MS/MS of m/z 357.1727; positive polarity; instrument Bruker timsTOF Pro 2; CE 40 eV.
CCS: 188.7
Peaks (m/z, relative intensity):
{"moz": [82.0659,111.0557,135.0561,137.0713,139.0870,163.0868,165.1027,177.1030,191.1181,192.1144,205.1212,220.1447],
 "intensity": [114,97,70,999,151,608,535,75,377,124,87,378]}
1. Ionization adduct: [M+H]+
2. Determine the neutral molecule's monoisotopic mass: 356.1649
3. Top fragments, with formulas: 220.1447 C12H18N3O+; 191.1181 C11H15N2O+; 165.1027 C9H13N2O+; 163.0868 C9H11N2O+; 139.0870 C7H11N2O+; 137.0713 C7H9N2O+; 82.0659 C5H8N+
4. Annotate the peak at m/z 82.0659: C5H8N+
5. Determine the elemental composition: C19H21FN4O2
6. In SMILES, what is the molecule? CCOc1cccc(N2CCN(Cc3nc4cc(F)ccc4o3)CC2)n1
7. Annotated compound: 2-{[4-(6-ethoxypyridin-2-yl)piperazin-1-yl]methyl}-5-fluoro-1,3-benzoxazole
